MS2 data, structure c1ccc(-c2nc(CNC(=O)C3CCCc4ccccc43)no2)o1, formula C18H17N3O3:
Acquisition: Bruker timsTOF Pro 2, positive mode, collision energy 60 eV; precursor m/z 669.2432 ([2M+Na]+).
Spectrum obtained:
131.0857 18
138.0880 3
159.0181 4
346.1173 100
Ion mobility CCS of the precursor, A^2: 250.1
